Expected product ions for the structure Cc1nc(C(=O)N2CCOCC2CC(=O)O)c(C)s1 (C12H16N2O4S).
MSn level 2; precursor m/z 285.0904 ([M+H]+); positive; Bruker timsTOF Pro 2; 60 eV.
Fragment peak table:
70.9960 / 69, 83.9673 / 8, 86.0608 / 3 C4H8NO+,
98.0068 / 4 C4H4NS+, 98.9905 / 100, 112.0220 / 8 C5H6NS+,
139.0330 / 6 C6H7N2S+, 140.0170 / 73 C6H6NOS+
CCS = 158.4
